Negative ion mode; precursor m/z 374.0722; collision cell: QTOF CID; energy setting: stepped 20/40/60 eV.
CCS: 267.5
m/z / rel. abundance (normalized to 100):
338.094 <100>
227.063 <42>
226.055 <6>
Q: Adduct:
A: [M+Cl]-
Q: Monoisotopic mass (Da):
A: 339.1019
Q: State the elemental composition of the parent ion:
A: C18H14ClFN3O3-
Q: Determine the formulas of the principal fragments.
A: 338.094 C18H13FN3O3-
Q: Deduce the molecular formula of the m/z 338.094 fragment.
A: C18H13FN3O3-
Q: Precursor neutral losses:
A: ClH (hydrogen chloride) to 338.094
Q: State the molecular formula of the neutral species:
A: C18H14FN3O3
Q: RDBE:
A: 13
Q: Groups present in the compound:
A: amide, lactam, benzene ring, aryl fluoride
Q: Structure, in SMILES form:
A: c1cc(-c2nc3ccc(NC(=O)C4CCC(=O)N4)cc3o2)ccc1F
